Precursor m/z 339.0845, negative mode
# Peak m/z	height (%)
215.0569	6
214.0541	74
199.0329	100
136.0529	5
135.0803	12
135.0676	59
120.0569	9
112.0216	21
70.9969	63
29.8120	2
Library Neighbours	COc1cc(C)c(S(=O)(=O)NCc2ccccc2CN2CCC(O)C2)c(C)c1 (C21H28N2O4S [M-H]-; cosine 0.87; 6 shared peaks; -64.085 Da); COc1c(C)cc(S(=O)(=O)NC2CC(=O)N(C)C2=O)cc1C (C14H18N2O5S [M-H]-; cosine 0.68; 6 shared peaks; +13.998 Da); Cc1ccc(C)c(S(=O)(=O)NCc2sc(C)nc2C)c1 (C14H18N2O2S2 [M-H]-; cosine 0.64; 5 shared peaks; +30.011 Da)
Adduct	[M-H]-
Neutral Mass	340.0915
Formula	C15H20N2O3S2
Fragments	214.0541 C9H12NO3S-; 135.0803 C9H11O-; 120.0569 C8H8O-; 112.0216 C5H6NS-
Smiles	COc1cc(C)c(S(=O)(=O)NCc2sc(C)nc2C)cc1C
Name	N-[(2,4-dimethyl-1,3-thiazol-5-yl)methyl]-4-methoxy-2,5-dimethylbenzene-1-sulfonamide
Instrument	Bruker timsTOF Pro 2
Collision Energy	40 eV
Ccs	179.4
